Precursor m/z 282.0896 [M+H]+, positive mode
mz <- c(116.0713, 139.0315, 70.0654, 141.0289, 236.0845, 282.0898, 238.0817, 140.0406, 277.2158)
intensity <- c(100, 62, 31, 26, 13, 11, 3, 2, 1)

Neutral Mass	281.0819
Formula	C14H16ClNO3
Diagnostic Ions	70.0654 = pyrrolinium (proline/pyrrolidine immonium)
Smiles	c1(C(C)C(=O)N2CCCC2C(=O)O)cccc(Cl)c1
Instrument	Bruker timsTOF Pro 2
Collision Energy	20 eV
Ccs	160.6
